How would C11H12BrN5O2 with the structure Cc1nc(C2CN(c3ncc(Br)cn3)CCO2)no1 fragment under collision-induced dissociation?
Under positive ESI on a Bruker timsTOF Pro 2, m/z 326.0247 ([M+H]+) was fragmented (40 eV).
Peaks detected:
large at m/z 185.967; 213.998.
medium at m/z 241.993; 223.982; 197.967; 199.982; 173.967.
small at m/z 156.941; 211.983; 212.990; 107.048; 266.988; 158.956; 119.049; 196.972; 172.971.
